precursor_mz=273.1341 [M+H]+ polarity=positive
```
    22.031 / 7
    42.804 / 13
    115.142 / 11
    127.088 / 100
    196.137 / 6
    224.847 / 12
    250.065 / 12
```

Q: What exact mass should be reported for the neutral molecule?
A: 272.1273
Q: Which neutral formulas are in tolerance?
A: C10H21FO7 (-1.1 ppm), C14H16N4O2 (-1.8 ppm), C13H20O6 (+3.1 ppm), C14H21FO2S (+8.1 ppm); 20 CHNOPSFCl formulas within 10 ppm
Q: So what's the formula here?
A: C14H16N4O2
Q: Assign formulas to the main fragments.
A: 127.088 C6H11N2O+
Q: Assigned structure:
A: CC1CN(c2nc(-c3ccccc3)no2)CC(=O)N1C
Q: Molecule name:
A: 1,6-dimethyl-4-(3-phenyl-1,2,4-oxadiazol-5-yl)piperazin-2-one
Q: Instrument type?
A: Bruker timsTOF Pro 2
Q: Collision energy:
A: 40 eV
Q: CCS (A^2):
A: 225.3
